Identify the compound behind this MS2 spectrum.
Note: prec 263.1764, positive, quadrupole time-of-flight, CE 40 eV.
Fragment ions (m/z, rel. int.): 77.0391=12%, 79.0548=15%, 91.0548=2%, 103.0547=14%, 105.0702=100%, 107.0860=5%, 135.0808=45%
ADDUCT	[M+H]+
FORMULA	C15H22N2O2
SMILES	COc1cccc(CNC2(C(N)=O)CCCC2)c1C
NAME	1-{[(3-methoxy-2-methylphenyl)methyl]amino}cyclopentane-1-carboxamide
